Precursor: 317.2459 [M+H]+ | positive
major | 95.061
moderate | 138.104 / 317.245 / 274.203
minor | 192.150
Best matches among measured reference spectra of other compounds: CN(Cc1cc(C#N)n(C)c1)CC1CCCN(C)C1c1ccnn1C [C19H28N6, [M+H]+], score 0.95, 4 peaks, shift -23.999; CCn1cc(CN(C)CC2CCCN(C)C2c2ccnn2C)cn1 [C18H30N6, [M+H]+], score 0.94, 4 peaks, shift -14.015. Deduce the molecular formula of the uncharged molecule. C17H28N6. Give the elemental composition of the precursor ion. C17H29N6+. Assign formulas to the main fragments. 274.203 C15H24N5+, 138.104 C7H12N3+, 95.061 C5H7N2+. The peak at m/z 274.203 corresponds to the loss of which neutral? C2H5N. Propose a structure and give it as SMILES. CN(Cc1cnn(C)c1)CC1CCCN(C)C1c1ccnn1C. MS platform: Bruker timsTOF Pro 2. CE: stepped 20/40/60 eV. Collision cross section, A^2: 173.8.
